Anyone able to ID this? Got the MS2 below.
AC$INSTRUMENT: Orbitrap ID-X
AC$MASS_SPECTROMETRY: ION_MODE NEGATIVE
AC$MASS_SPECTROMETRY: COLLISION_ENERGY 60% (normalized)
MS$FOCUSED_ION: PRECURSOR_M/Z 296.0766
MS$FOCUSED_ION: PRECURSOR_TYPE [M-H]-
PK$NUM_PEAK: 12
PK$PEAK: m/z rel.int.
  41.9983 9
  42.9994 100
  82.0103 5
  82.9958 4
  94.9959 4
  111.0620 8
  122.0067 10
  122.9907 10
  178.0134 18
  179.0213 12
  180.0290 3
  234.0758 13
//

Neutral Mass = 297.0842
Fragments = 234.0758 C11H13BNO2S-, 179.0213 C7H6BNO2S-, 178.0134 C7H5BNO2S-, 122.9907 C6H3OS-, 122.0067 C6H4NS-, 111.0620 C5H8BO2-, 42.9994 BO2-, 41.9983 CNO-
Formula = C12H16BNO5S
Groups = carboxylic acid; amide; thiophene
Smiles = O=C(O)CC1CCC(NC(=O)Cc2cccs2)B(O)O1
Name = Vaborbactam
